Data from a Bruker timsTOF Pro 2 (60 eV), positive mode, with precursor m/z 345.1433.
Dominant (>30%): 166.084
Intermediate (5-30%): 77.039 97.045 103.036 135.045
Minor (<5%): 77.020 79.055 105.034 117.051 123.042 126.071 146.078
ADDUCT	[M+H]+
FORMULA	C16H19F3N2O3
SMILES	O=C(CN1CCC(C(F)(F)F)CC1)NCc1cccc2c1OCO2
NAME	N-[(1,3-dioxaindan-4-yl)methyl]-2-[4-(trifluoromethyl)piperidin-1-yl]acetamide
